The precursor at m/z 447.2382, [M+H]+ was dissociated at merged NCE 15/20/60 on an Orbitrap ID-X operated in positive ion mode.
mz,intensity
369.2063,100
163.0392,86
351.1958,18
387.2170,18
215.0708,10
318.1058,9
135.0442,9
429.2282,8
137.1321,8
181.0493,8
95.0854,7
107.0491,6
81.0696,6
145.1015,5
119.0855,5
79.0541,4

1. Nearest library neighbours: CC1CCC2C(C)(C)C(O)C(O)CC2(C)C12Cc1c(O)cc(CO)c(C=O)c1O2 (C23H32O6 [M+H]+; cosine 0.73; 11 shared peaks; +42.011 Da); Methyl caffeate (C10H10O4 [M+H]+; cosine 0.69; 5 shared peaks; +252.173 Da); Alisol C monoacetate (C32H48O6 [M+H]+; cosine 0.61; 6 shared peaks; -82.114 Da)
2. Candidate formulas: C25H34O7 (+1.1 ppm), C22H35FO8 (-1.5 ppm), C15H32F2N6O7 (+1.9 ppm); 69 CHNOPSFCl formulas within 5 ppm
3. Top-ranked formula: C25H34O7
4. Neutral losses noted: C2H4O2 (acetic acid) to 387.2170
5. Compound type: Benzofurans
6. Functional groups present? ester, aldehyde, phenol, alcohol, benzene ring
7. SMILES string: CC(=O)OC1C(O)CC2(C)C(CCC(C)C23Cc2c(O)cc(CO)c(C=O)c2O3)C1(C)C
8. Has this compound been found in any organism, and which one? Stachybotrys chartarum
